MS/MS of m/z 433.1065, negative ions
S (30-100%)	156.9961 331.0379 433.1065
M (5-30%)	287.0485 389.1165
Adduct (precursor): [M-H]-. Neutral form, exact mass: 434.1148. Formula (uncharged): C20H22N2O7S. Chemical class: Benzene and substituted derivatives / Benzoic acids and derivatives. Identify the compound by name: Sivelestat. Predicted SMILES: CC(C)(C)C(=O)Oc1ccc(S(=O)(=O)Nc2ccccc2C(=O)NCC(=O)O)cc1. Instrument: Orbitrap ID-X. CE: NCE 20%.
